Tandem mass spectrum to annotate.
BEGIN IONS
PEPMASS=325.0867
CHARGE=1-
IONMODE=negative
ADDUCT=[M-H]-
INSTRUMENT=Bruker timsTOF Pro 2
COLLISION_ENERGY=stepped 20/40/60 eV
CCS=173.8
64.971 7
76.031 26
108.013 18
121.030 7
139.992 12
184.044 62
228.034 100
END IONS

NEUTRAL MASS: 326.0936
PRECURSOR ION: C14H17N2O5S-
FORMULA: C14H18N2O5S
RDBE: 7
SMILES: C=CCNC(=O)COC(=O)c1ccc(S(=O)(=O)N(C)C)cc1
